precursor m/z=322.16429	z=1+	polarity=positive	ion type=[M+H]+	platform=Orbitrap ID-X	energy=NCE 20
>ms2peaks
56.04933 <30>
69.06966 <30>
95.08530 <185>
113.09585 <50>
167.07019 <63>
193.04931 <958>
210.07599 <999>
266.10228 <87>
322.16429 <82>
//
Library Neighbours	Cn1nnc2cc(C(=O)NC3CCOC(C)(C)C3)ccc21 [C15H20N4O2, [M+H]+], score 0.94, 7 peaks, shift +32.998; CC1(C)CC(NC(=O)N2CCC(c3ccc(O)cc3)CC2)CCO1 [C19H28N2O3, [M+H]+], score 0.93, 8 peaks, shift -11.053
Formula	C17H23NO5
Precursor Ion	C17H24NO5+
Fragments	266.10228 C13H16NO5+, 210.07599 C10H12NO4+, 193.04931 C10H9O4+, 167.07019 C9H11O3+, 95.08530 C7H11+
Smiles	COc1cc(C(=O)NC2CCOC(C)(C)C2)cc2c1OCCO2
